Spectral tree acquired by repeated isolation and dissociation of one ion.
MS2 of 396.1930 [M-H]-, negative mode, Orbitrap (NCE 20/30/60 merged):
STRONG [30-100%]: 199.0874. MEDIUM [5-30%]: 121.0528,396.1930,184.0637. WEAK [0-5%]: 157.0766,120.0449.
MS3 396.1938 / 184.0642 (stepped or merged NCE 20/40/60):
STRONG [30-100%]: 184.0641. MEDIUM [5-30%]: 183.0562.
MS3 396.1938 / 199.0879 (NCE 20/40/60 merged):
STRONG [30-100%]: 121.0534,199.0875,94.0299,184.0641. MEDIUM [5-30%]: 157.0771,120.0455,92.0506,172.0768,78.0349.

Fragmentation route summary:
C22H26N3O4-, minus C11H18NO3 gives C11H8N2O-
C22H26N3O4-, minus C10H15NO3 gives C12H11N2O-
- From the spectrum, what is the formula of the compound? C22H27N3O4
- SMILES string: C(=O)(NCC12CCC(CO)(CC1)OC2)Nc1ccc(Oc2ccncc2)cc1C
